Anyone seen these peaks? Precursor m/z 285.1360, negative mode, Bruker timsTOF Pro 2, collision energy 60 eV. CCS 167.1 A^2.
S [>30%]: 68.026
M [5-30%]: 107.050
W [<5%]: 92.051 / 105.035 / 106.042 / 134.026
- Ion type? [M-H]-
- Formula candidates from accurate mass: C15H18N4O2 (+1.1 ppm), C9H24Cl2N6 (-2.4 ppm), C13H17F3N4 (+9.6 ppm); 24 CHNOPSFCl formulas within 10 ppm
- Which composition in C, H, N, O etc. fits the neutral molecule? C15H18N4O2
- double_bond_equivalents: 9
- Structure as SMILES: c1cnnn1C1CCCN(C(=O)c2cc(C)ccc2O)C1
